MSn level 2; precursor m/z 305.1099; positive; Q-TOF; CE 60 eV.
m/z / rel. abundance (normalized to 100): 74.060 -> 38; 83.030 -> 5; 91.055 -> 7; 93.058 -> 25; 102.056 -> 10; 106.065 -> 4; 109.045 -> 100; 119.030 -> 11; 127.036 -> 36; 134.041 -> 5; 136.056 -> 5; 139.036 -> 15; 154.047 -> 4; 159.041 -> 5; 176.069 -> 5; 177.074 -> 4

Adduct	[M+H]+
Formula	C13H15F3N2O3
Groups	amide; alcohol; benzene ring; trifluoromethyl
Smiles	CN(CCO)C(=O)C(=O)Nc1cccc(CC(F)(F)F)c1
